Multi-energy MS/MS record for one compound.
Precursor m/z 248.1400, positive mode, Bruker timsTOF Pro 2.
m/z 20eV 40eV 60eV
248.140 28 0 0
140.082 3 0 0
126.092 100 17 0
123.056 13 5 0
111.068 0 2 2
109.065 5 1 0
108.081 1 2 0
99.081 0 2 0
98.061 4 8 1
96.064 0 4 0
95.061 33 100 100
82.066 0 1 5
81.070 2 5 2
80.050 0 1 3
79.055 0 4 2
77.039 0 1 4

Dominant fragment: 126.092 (C7H12NO+) at low energy, 95.061 (C5H7N2+) at high energy.
Question: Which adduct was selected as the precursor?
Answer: [M+H-CH3OH]+
Question: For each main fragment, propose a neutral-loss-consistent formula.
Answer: 126.092 C7H12NO+; 123.056 C6H7N2O+; 95.061 C5H7N2+
Question: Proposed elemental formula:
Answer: C14H21N3O3
Question: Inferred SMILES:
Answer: C1CC1C1OCCC1NC(=O)C(OC)c1cnn(C)c1
